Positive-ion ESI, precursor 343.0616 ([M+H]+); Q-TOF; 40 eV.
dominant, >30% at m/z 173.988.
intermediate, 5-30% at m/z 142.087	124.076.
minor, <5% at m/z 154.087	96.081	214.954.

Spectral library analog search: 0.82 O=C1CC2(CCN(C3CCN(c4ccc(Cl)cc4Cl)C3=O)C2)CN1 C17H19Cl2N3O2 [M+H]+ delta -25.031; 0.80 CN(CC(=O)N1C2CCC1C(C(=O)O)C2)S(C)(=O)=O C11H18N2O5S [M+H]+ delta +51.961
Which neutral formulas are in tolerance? C15H16Cl2N2O3 (+1.5 ppm), C8H17F3N2O5S2 (+3.6 ppm), C16H10F4O4 (+8.2 ppm), C16H19ClO2S2 (+8.3 ppm); 129 CHNOPSFCl formulas within 10 ppm
Give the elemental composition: C15H16Cl2N2O3
Annotate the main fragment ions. 173.988 C7H6Cl2N+, 154.087 C8H12NO2+, 142.087 C7H12NO2+, 124.076 C7H10NO+, 96.081 C6H10N+
Annotation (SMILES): O=C(O)C1CCN(C2CCN(c3ccc(Cl)cc3Cl)C2=O)C1
